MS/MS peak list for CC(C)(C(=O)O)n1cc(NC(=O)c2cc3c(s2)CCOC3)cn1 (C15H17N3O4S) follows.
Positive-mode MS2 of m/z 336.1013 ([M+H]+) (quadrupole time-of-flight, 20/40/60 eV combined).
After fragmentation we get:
167.0165:100[C8H7O2S+] 336.1022:79[C15H18N3O4S+] 290.0967:73[C14H16N3O2S+] 137.0060:72[C7H5OS+] 250.0649:29[C11H12N3O2S+] 109.0111:19[C6H5S+] 220.0548:7[C10H10N3OS+] 111.0264:6[C6H7S+] 260.0867:4[C13H14N3OS+] 110.0357:3[C4H4N3O+] 113.0426:2[C6H9S+]
CCS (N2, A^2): 186.5
